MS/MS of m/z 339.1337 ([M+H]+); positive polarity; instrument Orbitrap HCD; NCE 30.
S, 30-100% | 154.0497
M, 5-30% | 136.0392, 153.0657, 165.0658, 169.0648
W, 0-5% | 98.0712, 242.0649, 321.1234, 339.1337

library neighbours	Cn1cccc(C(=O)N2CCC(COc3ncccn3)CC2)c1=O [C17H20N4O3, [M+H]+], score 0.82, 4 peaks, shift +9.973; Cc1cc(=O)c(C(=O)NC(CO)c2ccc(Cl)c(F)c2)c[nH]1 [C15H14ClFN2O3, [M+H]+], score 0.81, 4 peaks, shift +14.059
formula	C19H18N2O4
fragments	165.0658 C8H9N2O2+; 154.0497 C7H8NO3+; 153.0657 C7H9N2O2+
smiles	c12ccccc1C1(CCN(C(=O)c3cccn(C)c3=O)CC1)OC2=O
